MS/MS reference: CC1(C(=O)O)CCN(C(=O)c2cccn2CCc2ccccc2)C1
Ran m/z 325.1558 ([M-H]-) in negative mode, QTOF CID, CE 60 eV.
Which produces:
66.035 8 C4H4N-
91.030 27 C5H3N2-
109.040 100 C5H5N2O-
121.041 3 C6H5N2O-
177.103 4 C10H13N2O-
